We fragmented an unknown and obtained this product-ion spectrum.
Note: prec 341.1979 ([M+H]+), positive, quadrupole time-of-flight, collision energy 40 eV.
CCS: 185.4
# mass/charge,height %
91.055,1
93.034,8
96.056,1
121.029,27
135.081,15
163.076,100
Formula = C19H24N4O2
Smiles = CCCOc1cccc(C(=O)N2CCC(Nc3cccnn3)CC2)c1
